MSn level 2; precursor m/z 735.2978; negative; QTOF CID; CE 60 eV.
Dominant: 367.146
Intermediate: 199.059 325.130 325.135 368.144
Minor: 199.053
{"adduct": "[2M-H]-", "formula": "C16H24N4O4S", "precursor_ion": "C32H47N8O8S2-"}
